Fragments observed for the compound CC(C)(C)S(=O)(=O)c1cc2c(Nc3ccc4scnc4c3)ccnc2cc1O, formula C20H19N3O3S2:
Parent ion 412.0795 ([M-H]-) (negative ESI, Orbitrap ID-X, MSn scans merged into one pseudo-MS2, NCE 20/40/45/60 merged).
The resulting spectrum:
57.9756/6%; 148.0100/4%; 188.0048/2%;
229.0643/24%; 230.0721/2%; 235.0333/4%;
257.0593/16%; 258.0670/15%; 260.0285/6%;
261.0363/5%; 262.0441/3%; 289.0313/17%;
290.0392/100%; 291.0472/17%; 292.0549/24%;
306.0339/2%; 338.0066/3%; 412.0796/22%
